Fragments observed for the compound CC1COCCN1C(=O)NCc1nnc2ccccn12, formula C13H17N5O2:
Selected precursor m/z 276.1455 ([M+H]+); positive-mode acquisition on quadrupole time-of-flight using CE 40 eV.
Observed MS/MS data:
s (over 30%): 175.0624 [C8H7N4O+], 132.0564 [C7H6N3+]
m (5 to 30%): 93.0457 [C5H5N2+], 120.0562 [C6H6N3+]
w (up to 5%): 78.0350 [C5H4N+]
CCS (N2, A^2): 166.3
